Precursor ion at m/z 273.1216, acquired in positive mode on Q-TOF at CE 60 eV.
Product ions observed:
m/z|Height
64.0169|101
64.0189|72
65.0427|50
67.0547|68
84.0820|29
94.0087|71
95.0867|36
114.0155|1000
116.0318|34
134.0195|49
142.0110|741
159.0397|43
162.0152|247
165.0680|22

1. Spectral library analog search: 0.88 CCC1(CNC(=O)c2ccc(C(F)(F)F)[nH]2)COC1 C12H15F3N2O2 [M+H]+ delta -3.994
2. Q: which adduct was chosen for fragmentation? [M+H-H2O]+
3. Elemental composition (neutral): C13H17F3N2O2
4. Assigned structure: O=C(NCC1(CCO)CCC1)c1ccc(C(F)(F)F)[nH]1
